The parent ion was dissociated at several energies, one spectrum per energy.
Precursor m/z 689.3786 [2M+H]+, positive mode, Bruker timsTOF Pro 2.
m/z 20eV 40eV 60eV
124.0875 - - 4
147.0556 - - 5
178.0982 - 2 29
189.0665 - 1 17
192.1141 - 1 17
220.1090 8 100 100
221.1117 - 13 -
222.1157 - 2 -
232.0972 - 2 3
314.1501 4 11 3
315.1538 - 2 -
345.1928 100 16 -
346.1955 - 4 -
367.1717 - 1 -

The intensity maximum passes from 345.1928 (C18H25N4O3+) at low energy to 220.1090 (C11H14N3O2+) at high energy.
{"fragments": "345.1928 C18H25N4O3+; 314.1501 C17H20N3O3+; 220.1090 C11H14N3O2+; 192.1141 C10H14N3O+; 189.0665 C10H9N2O2+; 178.0982 C9H12N3O+", "formula": "C18H24N4O3", "name": "N-ethyl-N-[(furan-3-yl)methyl]-1-methyl-2-(1-methyl-1H-pyrazol-4-yl)-6-oxopiperidine-3-carboxamide", "smiles": "CCN(Cc1ccoc1)C(=O)C1CCC(=O)N(C)C1c1cnn(C)c1"}
